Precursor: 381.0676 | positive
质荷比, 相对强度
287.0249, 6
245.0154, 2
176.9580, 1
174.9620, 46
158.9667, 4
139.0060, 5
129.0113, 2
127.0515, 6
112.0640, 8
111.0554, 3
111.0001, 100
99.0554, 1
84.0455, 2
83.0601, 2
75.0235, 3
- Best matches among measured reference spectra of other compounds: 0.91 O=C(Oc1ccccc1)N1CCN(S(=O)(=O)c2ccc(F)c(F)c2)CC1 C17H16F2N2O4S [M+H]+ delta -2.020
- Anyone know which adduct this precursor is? [M+H]+
- Formula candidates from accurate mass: C15H11ClF2N6O2 (+0.8 ppm), C17H17ClN2O4S (+1.5 ppm), C15H16N4O4S2 (-2.6 ppm), C11H13FN4O10 (-3.3 ppm); 192 CHNOPSFCl formulas within 10 ppm
- What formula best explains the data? C17H17ClN2O4S
- Main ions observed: 174.9620 C6H4ClO2S+, 112.0640 C5H8N2O+, 111.0001 C6H4Cl+
- Which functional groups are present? sulfonamide; carbamate; benzene ring; piperazine; aryl chloride
- Enter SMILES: O=C(Oc1ccccc1)N1CCN(S(=O)(=O)c2cccc(Cl)c2)CC1
- Instrument: Bruker timsTOF Pro 2
- CE: 40 eV
- Collision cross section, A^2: 187.1
